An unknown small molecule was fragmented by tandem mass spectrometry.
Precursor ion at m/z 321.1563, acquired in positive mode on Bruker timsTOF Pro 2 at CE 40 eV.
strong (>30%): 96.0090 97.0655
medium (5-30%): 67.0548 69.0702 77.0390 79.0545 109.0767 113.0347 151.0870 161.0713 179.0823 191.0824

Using [M+H]+, the arithmetic 321.1563 - 1.0073 gives 320.1490 Da for M.
Got 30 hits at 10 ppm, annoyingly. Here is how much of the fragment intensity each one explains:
C15H20N4O4 +1.8 ppm, 100%
C9H21N8O3P +5.0 ppm, 100%
C10H18F2N8O2 -9.5 ppm, 95%
Result: C15H20N4O4 (+1.8 ppm, RDBE 8). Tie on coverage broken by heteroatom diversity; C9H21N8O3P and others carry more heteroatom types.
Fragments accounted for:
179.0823 C9H11N2O2+, loss of C6H10N2O2
161.0713 C9H9N2O+, loss of C6H12N2O3
113.0347 C4H5N2O2+, loss of C11H16N2O2
97.0655 C6H9O+, loss of C9H12N4O3
96.0090 C4H2NO2+, loss of C11H19N3O2
79.0545 C6H7+, loss of C9H14N4O4
77.0390 C6H5+, loss of C9H16N4O4
The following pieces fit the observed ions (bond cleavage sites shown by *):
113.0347 *NC(=O)c1ccon1
97.0655 *C(*)C1CCOCC1
96.0090 *C(=O)c1ccon1
The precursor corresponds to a C15H20N4O4 species with structure o1nc(C(C)C)nc1C(NC(=O)c1ccon1)C1CCOCC1.
Exact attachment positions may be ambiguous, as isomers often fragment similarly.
